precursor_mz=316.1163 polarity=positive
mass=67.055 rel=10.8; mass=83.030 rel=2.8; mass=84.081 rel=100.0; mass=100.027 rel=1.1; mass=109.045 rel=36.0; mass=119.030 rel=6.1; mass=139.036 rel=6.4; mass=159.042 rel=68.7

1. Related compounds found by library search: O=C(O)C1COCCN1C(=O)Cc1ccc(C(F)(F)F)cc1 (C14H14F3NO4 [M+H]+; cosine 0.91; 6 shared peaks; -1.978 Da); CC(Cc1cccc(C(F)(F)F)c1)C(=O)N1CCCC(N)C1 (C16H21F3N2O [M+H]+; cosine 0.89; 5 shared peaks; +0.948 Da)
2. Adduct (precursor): [M+H]+
3. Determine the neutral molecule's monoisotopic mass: 315.1082
4. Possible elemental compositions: C15H16F3NO3 (+2.5 ppm), C21H17NS (+2.7 ppm), C13H13F4N5 (-5.3 ppm); 48 CHNOPSFCl formulas within 10 ppm
5. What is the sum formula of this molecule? C15H16F3NO3
6. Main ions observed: 159.042 C8H6F3+, 119.030 C8H4F+, 109.045 C7H6F+, 84.081 C5H10N+, 67.055 C5H7+
7. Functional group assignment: carboxylic acid; amide; benzene ring; trifluoromethyl
8. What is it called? 1-{2-[3-(trifluoromethyl)phenyl]acetamido}cyclopentane-1-carboxylic acid
9. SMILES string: C1CCC(NC(=O)Cc2cccc(C(F)(F)F)c2)(C(=O)O)C1
10. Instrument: Bruker timsTOF Pro 2
11. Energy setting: 60 eV
12. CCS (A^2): 164.3
